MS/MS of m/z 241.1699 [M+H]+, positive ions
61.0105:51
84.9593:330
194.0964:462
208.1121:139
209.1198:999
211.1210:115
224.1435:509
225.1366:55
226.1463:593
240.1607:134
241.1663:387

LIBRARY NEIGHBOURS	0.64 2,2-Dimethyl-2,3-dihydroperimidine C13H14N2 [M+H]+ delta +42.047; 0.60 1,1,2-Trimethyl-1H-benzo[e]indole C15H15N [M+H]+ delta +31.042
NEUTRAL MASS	240.1626
CANDIDATE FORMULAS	C16H20N2 (-0.1 ppm), C6H18F2N8 (+1.6 ppm), C13H21FN2O (-4.9 ppm)
FORMULA	C16H20N2
PRECURSOR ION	C16H21N2+
NEUTRAL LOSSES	CH3 (a methyl radical) to 226.1463; H3N (ammonia) to 224.1435
CLASS	Biphenyls and derivatives
SMILES	c1(N)c(C)cc(-c2cc(C)c(N)c(C)c2)cc1C
NAME	3,3',5,5'-Tetramethylbenzidine
INSTRUMENT	Orbitrap ID-X
COLLISION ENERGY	45% (normalized)
